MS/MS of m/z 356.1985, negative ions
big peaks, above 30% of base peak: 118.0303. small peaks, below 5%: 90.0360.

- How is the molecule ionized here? [M-H]-
- What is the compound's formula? C20H27N3O3
- Formula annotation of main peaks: 118.0303 C7H4NO-
- 2D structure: N#Cc1ccccc1OCC(=O)NCC1(N2CCOCC2)CCCCC1
- Name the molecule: 2-(2-cyanophenoxy)-N-{[1-(morpholin-4-yl)cyclohexyl]methyl}acetamide
- Instrument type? Bruker timsTOF Pro 2
- CE: 40 eV
- Collision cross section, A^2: 188.0
